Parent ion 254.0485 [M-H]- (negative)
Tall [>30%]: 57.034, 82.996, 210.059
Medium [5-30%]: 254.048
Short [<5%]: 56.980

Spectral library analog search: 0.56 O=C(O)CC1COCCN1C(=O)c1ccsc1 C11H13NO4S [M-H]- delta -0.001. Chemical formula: C11H13NO4S. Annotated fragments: 210.059 C10H12NO2S-, 82.996 C4H3S-, 57.034 C3H5O-. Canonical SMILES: OC(=O)CC1COCCN1C(=O)c1cccs1. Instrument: Orbitrap ID-X, MSn scans merged into one pseudo-MS2. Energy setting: NCE 20/30/40/60 merged.
